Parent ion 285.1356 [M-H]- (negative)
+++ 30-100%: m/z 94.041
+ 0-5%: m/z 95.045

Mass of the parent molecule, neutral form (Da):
286.1430
From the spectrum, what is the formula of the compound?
C15H18N4O2
Exercise: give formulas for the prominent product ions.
94.041 C4H4N3-
Assign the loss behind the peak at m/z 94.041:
C11H13NO2
Functional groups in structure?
alcohol; urea; benzene ring
Enter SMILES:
O=C(Nc1ccnnc1)NC(CCCO)c1ccccc1
Instrument:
Bruker timsTOF Pro 2
Energy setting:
40 eV
CCS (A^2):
172.6
